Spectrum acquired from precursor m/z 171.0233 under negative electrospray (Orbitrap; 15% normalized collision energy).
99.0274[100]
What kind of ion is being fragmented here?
[M-H]-
Anyone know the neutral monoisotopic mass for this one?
172.0306
Neutral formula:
C6H8N2O2S
Molecular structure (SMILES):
c1(C(=O)O)snnc1C(C)C
